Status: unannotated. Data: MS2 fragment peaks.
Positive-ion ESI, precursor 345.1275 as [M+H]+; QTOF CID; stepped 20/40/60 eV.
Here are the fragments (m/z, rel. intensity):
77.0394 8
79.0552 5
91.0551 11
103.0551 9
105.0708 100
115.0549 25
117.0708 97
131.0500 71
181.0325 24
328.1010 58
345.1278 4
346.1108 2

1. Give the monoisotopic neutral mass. 344.1195
2. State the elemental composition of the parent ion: C18H21N2O3S+
3. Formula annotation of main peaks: 328.1010 C18H18NO3S+, 181.0325 C9H9O2S+, 131.0500 C9H7O+, 117.0708 C9H9+, 115.0549 C9H7+, 105.0708 C8H9+, 103.0551 C8H7+, 91.0551 C7H7+
4. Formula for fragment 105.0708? C8H9+
5. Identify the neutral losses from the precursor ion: H3N (ammonia) to 328.1010
6. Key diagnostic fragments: 91.0551 = benzyl/tropylium; 77.0394 = phenyl
7. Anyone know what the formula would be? C18H20N2O3S
8. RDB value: 10
9. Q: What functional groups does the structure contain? amide, primary amine, benzene ring
10. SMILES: NCc1ccc(CC(=O)NC2CS(=O)(=O)Cc3ccccc32)cc1
